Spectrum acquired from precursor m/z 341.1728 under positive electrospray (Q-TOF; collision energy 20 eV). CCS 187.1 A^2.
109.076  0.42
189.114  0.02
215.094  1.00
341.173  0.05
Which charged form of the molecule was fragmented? [M+H]+. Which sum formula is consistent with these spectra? C17H20N6O2. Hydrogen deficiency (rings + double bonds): 11. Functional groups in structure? ester, pyrazole, pyrimidine. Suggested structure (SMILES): Cc1cc(C)nc(-n2cc(C(=O)OCCCn3cccn3)c(C)n2)n1.
